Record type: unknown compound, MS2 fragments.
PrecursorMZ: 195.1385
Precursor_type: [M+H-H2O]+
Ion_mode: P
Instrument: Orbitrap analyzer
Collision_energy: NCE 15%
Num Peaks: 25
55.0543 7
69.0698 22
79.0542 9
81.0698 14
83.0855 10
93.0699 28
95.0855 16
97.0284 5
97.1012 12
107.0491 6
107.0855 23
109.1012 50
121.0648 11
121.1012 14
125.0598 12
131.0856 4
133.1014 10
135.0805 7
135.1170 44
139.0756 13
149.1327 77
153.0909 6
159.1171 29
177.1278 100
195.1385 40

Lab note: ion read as [M+H-H2O]+, so M = 195.1385 + 17.0033 = 212.1418 Da.
Candidate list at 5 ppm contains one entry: C12H20O3 (+2.6 ppm, RDBE 3).
MS2 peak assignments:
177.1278 C12H17O+, loss of water (H2O)
159.1171 C12H15+, loss of two waters (H4O2)
149.1327 C11H17+, loss of formic acid (or H2O + CO) (CH2O2)
135.1170 C10H15+, loss of C2H4O2
109.1012 C8H13+, loss of C4H6O2
107.0855 C8H11+, loss of C4H8O2
93.0699 C7H9+, loss of C5H10O2
We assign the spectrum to 5-(6-Methyl-6-hydroxyheptyl)furan-2(5H)-one, formula C12H20O3, SMILES CC(C)(O)CCCCCC1C=CC(=O)O1.
Note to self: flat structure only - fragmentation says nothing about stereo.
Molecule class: Dihydrofurans / Furanones
